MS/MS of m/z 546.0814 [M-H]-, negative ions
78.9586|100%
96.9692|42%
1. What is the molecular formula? C23H20F2N5O5PS
2. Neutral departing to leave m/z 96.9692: C23H17F2N5OS
3. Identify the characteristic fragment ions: 96.9692 = dihydrogen phosphate; 78.9586 = metaphosphate
4. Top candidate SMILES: CC(c1nc(-c2ccc(C#N)cc2)cs1)C(Cn1cncn1)(OCOP(=O)(O)O)c1ccc(F)cc1F
5. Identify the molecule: Fosravuconazole
6. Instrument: Orbitrap ID-X
7. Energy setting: NCE 60
